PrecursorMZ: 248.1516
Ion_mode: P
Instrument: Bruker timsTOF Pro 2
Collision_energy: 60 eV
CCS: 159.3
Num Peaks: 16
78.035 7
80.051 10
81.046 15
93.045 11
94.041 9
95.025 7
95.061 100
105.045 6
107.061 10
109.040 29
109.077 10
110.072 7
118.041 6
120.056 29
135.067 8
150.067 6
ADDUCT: [M+H]+
FORMULA: C12H17N5O
SMILES: CCn1nc(C)c(Nc2nccc(OC)n2)c1C
